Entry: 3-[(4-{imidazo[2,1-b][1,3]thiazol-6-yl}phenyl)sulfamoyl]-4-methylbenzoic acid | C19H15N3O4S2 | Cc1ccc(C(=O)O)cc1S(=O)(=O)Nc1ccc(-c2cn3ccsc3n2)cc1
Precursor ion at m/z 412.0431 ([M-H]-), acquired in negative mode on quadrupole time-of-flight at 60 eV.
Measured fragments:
```
63.963[4%]
91.055[7%]
117.044[3%]
129.046[10%]
155.017[2%]
181.063[3%]
188.029[12%]
214.046[100%]
```
Ion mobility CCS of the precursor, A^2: 201.4
